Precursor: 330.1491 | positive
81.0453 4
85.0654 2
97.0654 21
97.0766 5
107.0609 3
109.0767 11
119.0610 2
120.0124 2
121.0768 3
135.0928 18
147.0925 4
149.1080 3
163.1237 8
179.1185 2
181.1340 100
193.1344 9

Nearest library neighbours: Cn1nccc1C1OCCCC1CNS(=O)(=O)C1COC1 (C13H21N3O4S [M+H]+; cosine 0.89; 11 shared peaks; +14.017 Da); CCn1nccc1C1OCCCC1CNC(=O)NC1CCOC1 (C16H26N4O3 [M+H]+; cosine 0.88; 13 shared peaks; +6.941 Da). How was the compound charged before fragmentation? [M+H]+. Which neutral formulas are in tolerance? C14H23N3O4S (+2.7 ppm), C17H20ClN5 (+3.3 ppm), C12H20FN7OS (-4.8 ppm), C11H21F2N3O6 (+6.0 ppm), C10H25FN5O2PS (-9.8 ppm); 47 CHNOPSFCl formulas within 10 ppm. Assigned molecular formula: C14H23N3O4S. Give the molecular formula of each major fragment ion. 193.1344 C11H17N2O+, 181.1340 C10H17N2O+, 135.0928 C8H11N2+, 109.0767 C6H9N2+, 97.0654 C6H9O+. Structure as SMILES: CCn1nccc1C1OCCCC1CNS(=O)(=O)C1COC1. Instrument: Bruker timsTOF Pro 2. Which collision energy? 40 eV. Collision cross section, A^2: 170.6.
